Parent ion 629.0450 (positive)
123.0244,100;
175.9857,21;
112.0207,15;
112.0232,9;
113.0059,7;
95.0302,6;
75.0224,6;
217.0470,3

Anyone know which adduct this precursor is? [2M+H]+
Based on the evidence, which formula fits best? C12H11FN2O3S2
Deduced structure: NS(=O)(=O)c1ccc(CNC(=O)c2ccc(F)cc2)s1
Which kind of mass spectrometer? Bruker timsTOF Pro 2
Energy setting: 60 eV
CCS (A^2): 216.2
